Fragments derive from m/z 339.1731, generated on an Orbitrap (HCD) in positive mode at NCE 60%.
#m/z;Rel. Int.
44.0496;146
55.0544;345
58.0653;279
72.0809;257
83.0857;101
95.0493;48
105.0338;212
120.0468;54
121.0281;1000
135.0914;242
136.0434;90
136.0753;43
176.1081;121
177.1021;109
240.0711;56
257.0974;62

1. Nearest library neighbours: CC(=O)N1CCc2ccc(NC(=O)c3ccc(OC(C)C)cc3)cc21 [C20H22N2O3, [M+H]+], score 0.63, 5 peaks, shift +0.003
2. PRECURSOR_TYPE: [M+H]+
3. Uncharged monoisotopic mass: 338.1664
4. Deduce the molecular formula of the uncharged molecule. C17H26N2O3S
5. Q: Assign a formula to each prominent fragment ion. 105.0338 C7H5O+; 95.0493 C6H7O+; 83.0857 C6H11+; 72.0809 C4H10N+; 58.0653 C3H8N+; 55.0544 C4H7+; 44.0496 C2H6N+
6. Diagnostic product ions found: 105.0338 = benzoyl
7. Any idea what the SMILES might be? CCN(CC)S(=O)(=O)c1ccc(C(=O)NC2CCCCC2)cc1
